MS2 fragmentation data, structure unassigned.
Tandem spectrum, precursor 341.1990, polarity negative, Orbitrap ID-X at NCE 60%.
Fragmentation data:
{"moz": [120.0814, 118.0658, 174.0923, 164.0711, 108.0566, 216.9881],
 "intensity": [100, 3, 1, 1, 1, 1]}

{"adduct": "[M-H]-", "formula": "C19H26N4O2", "smiles": "Cc1ccc(NC(=O)C(C)Nc2cnn(CC3CCCO3)c2)cc1C"}
